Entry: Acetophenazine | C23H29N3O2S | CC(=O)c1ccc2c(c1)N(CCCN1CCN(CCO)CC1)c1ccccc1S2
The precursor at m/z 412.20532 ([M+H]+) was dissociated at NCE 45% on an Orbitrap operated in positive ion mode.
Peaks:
peakList:
- [143.11784, 100, "C7H15N2O+"]
- [171.14919, 66, "C9H19N2O+"]
- [100.07558, 31, "C5H10NO+"]
- [70.06500, 30, "C4H8N+"]
- [98.08377, 21, "C5H10N2+"]
- [254.06324, 13, "C15H12NOS+"]
- [98.09624, 5, "C6H12N+"]
- [113.10725, 5, "C6H13N2+"]
- [239.07625, 5, "C15H13NS+"]
- [128.09431, 4, "C6H12N2O+"]
- [84.08066, 4, "C5H10N+"]
- [222.09154, 4, "C15H12NO+"]
